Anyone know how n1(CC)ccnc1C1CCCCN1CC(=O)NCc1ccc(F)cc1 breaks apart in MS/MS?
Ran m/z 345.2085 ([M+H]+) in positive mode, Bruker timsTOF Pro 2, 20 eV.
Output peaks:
97.0766 19 C5H9N2+
192.1503 8
220.1454 12 C12H18N3O+
249.1407 100 C14H18FN2O+
345.2092 13 C19H26FN4O+
CCS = 186.4
